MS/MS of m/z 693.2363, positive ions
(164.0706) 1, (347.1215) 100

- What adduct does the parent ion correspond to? [2M+H]+
- Composition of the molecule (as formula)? C15H17F3N2O4
- Key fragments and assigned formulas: 347.1215 C15H18F3N2O4+
- What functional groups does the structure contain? carboxylic acid, amide, pyridine, pyrrolidine, trifluoromethyl
- Structure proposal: CC(C)c1cc(C(=O)N2CC(C(=O)O)C(C(F)(F)F)C2)cc(O)n1
- MS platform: Bruker timsTOF Pro 2
- CE: stepped 20/40/60 eV
- CCS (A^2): 251.1
